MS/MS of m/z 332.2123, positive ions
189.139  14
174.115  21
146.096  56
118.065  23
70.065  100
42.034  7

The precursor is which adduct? [M+H]+. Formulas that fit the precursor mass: C22H25N3 (+0.5 ppm), C14H26F5N3 (+1.0 ppm), C9H24F3N9O (-1.7 ppm), C19H26FN3O (-2.9 ppm), C11H28ClF2N7 (-3.8 ppm); 8 CHNOPSFCl formulas within 5 ppm. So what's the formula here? C22H25N3. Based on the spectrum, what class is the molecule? Organoheterocyclic compounds > Diazinanes > Piperazines. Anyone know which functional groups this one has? tertiary amine; aniline nitrogen; benzene ring; pyridine; piperazine. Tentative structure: Cc1cccc(N2CCN(CCc3ccc4ccccc4n3)CC2)c1. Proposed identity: Centhaquine. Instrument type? Orbitrap ID-X. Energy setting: NCE 60.
